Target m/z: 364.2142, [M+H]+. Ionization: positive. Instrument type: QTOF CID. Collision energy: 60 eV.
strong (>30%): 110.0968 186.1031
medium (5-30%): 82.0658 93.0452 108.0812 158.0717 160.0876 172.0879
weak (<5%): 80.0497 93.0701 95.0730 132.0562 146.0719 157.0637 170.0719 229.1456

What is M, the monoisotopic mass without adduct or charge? 363.2059. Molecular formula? C21H25N5O. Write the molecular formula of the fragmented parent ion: C21H26N5O+. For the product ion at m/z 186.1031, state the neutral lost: C10H14N2O. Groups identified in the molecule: amide, tertiary amine, benzene ring, pyridine, piperidine. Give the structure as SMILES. Cc1ccccc1NC(=O)C(C)N1CCC(c2nnc3ccccn23)CC1.
